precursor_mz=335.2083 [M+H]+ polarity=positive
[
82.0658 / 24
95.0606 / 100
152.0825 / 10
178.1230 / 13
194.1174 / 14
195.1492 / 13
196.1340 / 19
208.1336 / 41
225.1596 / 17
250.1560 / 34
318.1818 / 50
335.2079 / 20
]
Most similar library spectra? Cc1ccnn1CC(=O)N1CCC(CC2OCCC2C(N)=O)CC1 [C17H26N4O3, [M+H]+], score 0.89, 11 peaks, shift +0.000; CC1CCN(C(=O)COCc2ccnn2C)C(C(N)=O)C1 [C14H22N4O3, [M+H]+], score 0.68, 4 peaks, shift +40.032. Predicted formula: C17H26N4O3. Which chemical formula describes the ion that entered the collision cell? C17H27N4O3+. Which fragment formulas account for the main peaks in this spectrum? 318.1818 C17H24N3O3+; 250.1560 C13H20N3O2+; 208.1336 C12H18NO2+; 95.0606 C5H7N2+; 82.0658 C5H8N+. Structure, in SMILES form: Cc1cnn(CC(=O)N2CCC(CC3OCCC3C(N)=O)CC2)c1. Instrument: Bruker timsTOF Pro 2. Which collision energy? 40 eV. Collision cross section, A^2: 174.9.
